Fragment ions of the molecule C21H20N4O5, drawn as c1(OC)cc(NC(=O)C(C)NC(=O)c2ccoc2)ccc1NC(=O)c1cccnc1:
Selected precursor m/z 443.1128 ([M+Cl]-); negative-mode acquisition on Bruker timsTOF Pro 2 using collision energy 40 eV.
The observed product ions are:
94.031:5 108.047:2 121.037:5 121.040:4 136.039:8 164.036:27 227.071:62 242.093:100 243.102:3 254.055:28 314.079:5 407.137:14
